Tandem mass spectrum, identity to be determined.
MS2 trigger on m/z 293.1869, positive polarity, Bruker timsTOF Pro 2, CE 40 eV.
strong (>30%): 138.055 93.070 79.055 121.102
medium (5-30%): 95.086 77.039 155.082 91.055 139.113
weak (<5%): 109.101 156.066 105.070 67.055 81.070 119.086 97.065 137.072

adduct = [M+H]+
neutral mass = 292.1787
formula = C16H24N2O3
smiles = CC(C)c1cc(C(=O)NC2CCOC23CCCCC3)no1
name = N-{1-oxaspiro[4.5]decan-4-yl}-5-(propan-2-yl)-1,2-oxazole-3-carboxamide
